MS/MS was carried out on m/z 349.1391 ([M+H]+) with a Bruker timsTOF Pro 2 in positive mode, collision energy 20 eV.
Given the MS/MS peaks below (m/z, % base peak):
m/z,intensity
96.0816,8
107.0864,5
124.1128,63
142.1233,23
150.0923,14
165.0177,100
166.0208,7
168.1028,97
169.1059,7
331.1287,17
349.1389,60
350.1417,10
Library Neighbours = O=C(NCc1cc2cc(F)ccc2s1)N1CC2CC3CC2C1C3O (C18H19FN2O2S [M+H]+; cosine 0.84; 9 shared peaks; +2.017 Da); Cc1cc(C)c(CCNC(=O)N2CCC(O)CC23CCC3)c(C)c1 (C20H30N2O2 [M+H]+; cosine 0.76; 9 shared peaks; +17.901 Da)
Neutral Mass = 348.1308
Candidate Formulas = C13H16F4N6O (-1.0 ppm), C18H18F6 (+1.6 ppm), C9H22ClFN6O5 (-1.7 ppm), C18H21FN2O2S (+3.0 ppm), C11H18F2N8OS (+7.4 ppm); 85 CHNOPSFCl formulas within 10 ppm
Formula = C18H21FN2O2S
Fragments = 168.1028 C9H14NO2+; 165.0177 C9H6FS+; 124.1128 C8H14N+
Groups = alcohol, urea, benzene ring, piperidine, pyrrolidine, thiophene, aryl fluoride
Smiles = CC1C(O)CC2CCC1N2C(=O)NCc1cc2cc(F)ccc2s1
